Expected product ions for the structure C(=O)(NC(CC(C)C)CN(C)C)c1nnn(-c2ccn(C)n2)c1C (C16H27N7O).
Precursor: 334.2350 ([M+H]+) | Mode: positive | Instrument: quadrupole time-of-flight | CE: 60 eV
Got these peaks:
81.0453 9 C4H5N2+
93.0451 28 C5H5N2+
95.0609 7 C5H7N2+
107.0612 24 C6H7N2+
108.0571 36
109.0765 8 C6H9N2+
120.0562 13
122.0719 26
134.0723 100
146.0596 8
161.0830 11
162.0674 23
CCS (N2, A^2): 190.2
